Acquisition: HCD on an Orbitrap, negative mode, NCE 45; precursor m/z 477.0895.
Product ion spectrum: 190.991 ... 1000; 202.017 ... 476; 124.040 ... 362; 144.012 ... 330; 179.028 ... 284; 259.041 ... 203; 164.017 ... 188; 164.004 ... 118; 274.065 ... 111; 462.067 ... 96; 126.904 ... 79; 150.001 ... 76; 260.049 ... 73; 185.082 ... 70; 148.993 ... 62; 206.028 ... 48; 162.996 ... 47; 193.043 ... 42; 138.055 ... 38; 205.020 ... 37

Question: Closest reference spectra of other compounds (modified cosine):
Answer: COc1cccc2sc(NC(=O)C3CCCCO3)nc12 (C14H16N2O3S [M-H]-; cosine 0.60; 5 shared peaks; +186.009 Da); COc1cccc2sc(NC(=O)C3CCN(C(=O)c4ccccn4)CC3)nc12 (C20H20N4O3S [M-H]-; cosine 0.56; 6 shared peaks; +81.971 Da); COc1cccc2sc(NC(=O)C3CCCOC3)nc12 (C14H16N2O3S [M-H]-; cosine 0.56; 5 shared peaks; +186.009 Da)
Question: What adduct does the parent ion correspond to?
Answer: [M-H]-
Question: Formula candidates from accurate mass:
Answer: C13H16F6N8O3S (-0.5 ppm), C15H29Cl2N4O5PS (-1.2 ppm), C20H22N4O6S2 (-2.7 ppm); 231 CHNOPSFCl formulas within 5 ppm
Question: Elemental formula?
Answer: C20H22N4O6S2
Question: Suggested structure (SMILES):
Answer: COC(=O)c1cc(S(=O)(=O)N2CCCC2C(=O)Nc2nc3ccc(OC)cc3s2)cn1C
